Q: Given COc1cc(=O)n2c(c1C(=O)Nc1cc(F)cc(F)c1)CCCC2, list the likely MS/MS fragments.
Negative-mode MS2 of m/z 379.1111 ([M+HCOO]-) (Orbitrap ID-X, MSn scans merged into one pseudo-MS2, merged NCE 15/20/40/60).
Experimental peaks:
strong (above 30% of base peak): [333.1055 [C17H15F2N2O3-] 148.0768 [C9H10NO-] 128.0317 [C6H4F2N-] 94.0298 [C5H4NO-]]
medium (5-30%): [178.0872 [C10H12NO2-] 163.0638 [C9H9NO2-] 162.0560 [C9H8NO2-] 154.0109 [C7H2F2NO-] 120.0819 [C8H10N-] 120.0455 [C7H6NO-] 61.9877 41.9983 [CNO-]]
